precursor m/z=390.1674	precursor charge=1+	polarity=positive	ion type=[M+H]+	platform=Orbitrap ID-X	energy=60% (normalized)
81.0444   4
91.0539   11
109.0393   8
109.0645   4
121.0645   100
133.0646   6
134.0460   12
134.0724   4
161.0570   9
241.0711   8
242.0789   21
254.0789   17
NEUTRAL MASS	389.1600
PRECURSOR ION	C20H20N7O2+
FORMULA	C20H19N7O2
RDBE	15
GROUPS	methoxy, aniline nitrogen, benzene ring, furan, pyrazole, pyrimidine
SMILES	COc1ccc(CCCn2ncc3c2nc(N)n2nc(-c4ccco4)nc32)cc1
